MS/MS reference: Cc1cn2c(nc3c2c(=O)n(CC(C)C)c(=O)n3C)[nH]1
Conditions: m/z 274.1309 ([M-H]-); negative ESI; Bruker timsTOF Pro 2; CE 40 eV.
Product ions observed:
S [>30%] | 120.0572, 147.0679, 175.0628, 274.1323 [C13H16N5O2-]
M [5-30%] | 106.0414, 132.0441, 160.0391, 188.0590 [C8H6N5O-], 203.0465 [C8H5N5O2-], 216.0547 [C9H6N5O2-], 217.0606 [C9H7N5O2-], 218.0692 [C9H8N5O2-], 231.0764 [C10H9N5O2-], 259.1074 [C12H13N5O2-]
CCS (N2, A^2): 164.3
